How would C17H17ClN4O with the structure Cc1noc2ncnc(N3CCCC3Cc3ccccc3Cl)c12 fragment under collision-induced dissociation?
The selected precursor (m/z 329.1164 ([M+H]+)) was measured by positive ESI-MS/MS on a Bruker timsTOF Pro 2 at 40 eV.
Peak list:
MZ                   RelativeIntensity    Ion
125.0156             100                  C7H6Cl+
298.0743             77                   C16H13ClN3O+
189.0774             57                   C9H9N4O+
163.0617             47                   C7H7N4O+
203.0930             27                   C10H11N4O+
107.0246             22
262.0978             17                   C16H12N3O+
151.0312             16                   C9H8Cl+
Collision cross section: 168.9
